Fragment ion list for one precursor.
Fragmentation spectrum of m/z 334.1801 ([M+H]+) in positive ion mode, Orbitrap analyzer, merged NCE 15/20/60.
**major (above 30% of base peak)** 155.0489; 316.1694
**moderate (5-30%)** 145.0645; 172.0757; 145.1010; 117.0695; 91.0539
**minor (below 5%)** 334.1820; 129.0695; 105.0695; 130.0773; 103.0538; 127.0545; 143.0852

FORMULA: C22H23NO2
SMILES: OC(C)(CCc1ccccc1)CNC(=O)c1cccc2ccccc12
